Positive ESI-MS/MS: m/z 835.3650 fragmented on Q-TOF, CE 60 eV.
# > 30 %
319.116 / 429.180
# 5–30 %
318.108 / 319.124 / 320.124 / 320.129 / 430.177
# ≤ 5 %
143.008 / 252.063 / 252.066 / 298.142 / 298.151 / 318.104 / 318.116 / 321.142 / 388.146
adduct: [2M+Na]+
neutral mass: 406.1893
formula: C24H26N2O4
groups: amide; phenol; benzene ring; piperidine
smiles: Cc1noc(C)c1COc1ccccc1C(=O)N1CCC(c2ccc(O)cc2)CC1
